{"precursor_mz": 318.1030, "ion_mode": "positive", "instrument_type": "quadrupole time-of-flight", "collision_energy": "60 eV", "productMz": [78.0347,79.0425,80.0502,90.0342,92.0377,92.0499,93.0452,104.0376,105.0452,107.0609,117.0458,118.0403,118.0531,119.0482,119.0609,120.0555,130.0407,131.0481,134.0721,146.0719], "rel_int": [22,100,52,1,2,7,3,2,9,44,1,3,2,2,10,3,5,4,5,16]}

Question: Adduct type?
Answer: [M+H]+
Question: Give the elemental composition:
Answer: C14H15N5O2S
Question: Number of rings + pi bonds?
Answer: 10
Question: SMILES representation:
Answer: c12cc(S(=O)(=O)N(C)c3ccccn3)cnc1n(C)nc2C
